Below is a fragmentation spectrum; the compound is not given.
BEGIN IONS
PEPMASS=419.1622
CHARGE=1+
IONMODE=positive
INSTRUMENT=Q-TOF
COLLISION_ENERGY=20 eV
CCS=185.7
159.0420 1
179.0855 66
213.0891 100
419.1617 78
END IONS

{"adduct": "[M+H]+", "fragments": "213.0891 C12H12F3+", "formula": "C19H25F3N2O3S", "smiles": "C1CCN(C(=O)C2(c3cccc(C(F)(F)F)c3)CCCC2)CC1NS(C)(=O)=O", "name": "N-(1-{1-[3-(trifluoromethyl)phenyl]cyclopentanecarbonyl}piperidin-3-yl)methanesulfonamide"}
